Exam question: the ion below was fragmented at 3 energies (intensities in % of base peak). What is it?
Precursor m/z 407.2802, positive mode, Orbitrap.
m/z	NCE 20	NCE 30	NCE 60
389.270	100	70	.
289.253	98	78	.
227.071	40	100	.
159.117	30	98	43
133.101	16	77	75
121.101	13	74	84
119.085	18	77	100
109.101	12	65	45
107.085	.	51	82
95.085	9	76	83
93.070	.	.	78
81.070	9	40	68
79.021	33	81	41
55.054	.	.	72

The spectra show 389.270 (C24H37O4+) as the strongest signal at low energy, with 119.085 (C9H11+) taking its place at high energy.
What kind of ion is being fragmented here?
[M+H-2H2O]+
Which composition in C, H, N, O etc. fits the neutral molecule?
C24H42O7
Predicted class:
Lipids and lipid-like molecules > Prenol lipids > Diterpenoids
Molecular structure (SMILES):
CC(CCOC(=O)CCC(=O)O)CCC1(C)C(C)CCC2(C)C1CC(O)C(O)C2(C)O
